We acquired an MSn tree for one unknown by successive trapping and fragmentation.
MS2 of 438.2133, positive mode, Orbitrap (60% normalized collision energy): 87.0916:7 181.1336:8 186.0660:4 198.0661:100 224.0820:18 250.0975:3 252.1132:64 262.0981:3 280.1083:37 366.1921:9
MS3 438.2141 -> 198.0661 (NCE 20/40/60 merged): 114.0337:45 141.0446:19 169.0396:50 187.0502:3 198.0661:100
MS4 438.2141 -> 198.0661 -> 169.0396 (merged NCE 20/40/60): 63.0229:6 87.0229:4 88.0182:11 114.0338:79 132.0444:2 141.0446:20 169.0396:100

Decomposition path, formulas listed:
C23H28N5O4+ -(C12H20N2O3)-> C11H8N3O+ -(CH3N)-> C10H5N2O+
{"adduct": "[M+H]+", "formula": "C23H27N5O4", "smiles": "CCOC(=O)N1CCN(C(=O)C2CCN(c3ncnc4c3oc3ccccc34)CC2)CC1"}
